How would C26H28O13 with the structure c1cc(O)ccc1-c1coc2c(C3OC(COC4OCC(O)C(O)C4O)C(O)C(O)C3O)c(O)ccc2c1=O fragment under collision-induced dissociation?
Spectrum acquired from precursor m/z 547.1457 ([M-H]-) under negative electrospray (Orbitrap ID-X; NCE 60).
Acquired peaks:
- intense: 267.0654
- moderate: 277.0500 295.0605
- faint: 307.0605
